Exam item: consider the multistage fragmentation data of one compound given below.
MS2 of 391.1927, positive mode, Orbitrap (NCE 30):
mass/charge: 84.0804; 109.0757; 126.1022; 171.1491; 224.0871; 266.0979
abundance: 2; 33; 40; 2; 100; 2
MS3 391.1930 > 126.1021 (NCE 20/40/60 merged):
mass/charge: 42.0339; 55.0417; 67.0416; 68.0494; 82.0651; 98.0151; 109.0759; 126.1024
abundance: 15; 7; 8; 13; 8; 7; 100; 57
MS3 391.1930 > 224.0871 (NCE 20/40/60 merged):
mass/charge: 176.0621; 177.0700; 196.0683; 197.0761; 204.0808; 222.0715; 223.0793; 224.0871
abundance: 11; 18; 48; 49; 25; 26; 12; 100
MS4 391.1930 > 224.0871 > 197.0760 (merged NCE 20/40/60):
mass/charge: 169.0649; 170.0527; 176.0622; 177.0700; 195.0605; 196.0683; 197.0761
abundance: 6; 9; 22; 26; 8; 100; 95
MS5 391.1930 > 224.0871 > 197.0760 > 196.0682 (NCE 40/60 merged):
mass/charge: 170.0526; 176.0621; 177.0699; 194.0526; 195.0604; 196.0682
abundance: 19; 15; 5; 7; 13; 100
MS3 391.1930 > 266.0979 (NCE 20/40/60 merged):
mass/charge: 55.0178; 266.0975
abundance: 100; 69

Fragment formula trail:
C23H24FN4O+ -(C17H12FNO)-> C6H12N3+
C23H24FN4O+ -(C8H13N3O)-> C15H11FN+ -(CHN)-> C14H10F+ -(H)-> C14H9F+
C23H24FN4O+ -(C6H11N3)-> C17H13FNO+
Which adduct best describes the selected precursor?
[M+H]+
Neutral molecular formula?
C23H23FN4O
Structure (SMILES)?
Cn1cc(CCNC(=O)CCc2c(-c3ccccc3)[nH]c3ccc(F)cc23)cn1
Best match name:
3-(5-fluoro-2-phenyl-1H-indol-3-yl)-N-[2-(1-methyl-1H-pyrazol-4-yl)ethyl]propanamide
